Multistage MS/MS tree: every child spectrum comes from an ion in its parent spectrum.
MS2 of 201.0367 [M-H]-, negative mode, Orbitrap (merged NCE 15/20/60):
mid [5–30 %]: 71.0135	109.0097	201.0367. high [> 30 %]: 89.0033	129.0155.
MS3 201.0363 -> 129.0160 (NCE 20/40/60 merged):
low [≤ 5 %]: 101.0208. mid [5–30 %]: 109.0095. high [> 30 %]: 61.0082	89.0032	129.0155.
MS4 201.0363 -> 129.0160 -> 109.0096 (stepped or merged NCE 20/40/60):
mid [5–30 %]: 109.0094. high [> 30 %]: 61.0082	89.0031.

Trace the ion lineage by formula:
C9H7F2O3- -(C3H4O2)-> C6H3F2O- -(FH)-> C6H2FO-
1. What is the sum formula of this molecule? C9H8F2O3
2. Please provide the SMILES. CC(Oc1ccc(F)c(F)c1)C(=O)O
3. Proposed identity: 2-(3,4-difluorophenoxy)propanoic acid
